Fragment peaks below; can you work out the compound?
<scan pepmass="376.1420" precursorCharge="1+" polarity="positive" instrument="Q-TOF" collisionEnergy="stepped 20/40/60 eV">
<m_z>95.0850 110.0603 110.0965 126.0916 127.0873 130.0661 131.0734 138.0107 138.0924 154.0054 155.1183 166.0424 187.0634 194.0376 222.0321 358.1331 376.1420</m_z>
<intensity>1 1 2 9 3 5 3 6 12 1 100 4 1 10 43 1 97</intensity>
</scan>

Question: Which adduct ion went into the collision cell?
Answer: [M+H]+
Question: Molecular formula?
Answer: C19H22ClN3O3
Question: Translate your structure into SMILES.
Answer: O=C(C1CCN(c2cccc(Cl)c2)C1=O)N1CCC(N2CCCC2=O)C1
